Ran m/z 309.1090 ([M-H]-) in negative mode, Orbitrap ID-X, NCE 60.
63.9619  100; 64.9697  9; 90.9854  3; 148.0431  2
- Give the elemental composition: C12H20F2N2O3S
- Note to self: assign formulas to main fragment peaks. 64.9697 HO2S-, 63.9619 O2S-
- SMILES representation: O=C(NC1CCC(F)(F)CC1)N1CCCS(=O)(=O)CC1
